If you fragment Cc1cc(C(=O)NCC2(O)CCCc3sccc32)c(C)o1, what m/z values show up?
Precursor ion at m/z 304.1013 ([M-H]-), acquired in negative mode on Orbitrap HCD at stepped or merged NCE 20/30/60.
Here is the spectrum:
mass = 41.998, 94.029, 95.050, 151.021, 152.071, 194.081, 284.073, 286.090, 304.100
I = 15, 11, 16, 14, 21, 51, 27, 100, 98
ann = CNO-, C5H4NO-, C6H7O-, C8H7OS-, C8H10NO2-, C10H12NO3-, -, C16H16NO2S-, C16H18NO3S-
